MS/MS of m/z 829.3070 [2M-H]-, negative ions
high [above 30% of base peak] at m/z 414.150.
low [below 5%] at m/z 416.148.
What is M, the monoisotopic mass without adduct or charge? 415.1566
Assigned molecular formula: C21H25N3O4S
Instrument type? Bruker timsTOF Pro 2
Collision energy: 20 eV
Collision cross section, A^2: 280.7
